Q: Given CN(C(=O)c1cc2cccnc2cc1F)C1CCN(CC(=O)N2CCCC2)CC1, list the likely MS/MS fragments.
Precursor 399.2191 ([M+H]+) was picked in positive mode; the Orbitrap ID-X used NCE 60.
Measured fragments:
42.034: 2.3
44.049: 3.9
55.054: 2.7
69.070: 2.2
70.065: 5.4
84.080: 20.8
96.080: 53.1
98.096: 10.8
164.051: 2.5
174.035: 100.0
237.103: 9.8
257.109: 17.4
